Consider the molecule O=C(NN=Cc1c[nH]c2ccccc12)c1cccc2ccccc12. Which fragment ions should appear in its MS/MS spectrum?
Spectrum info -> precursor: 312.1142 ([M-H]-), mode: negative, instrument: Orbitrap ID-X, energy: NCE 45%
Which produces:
[141.0451,100%] C9H5N2-
[143.0607,48%] C9H7N2-
[41.9980,22%] CNO-
[116.0499,8%] C8H6N-
[170.0603,4%] C11H8NO-
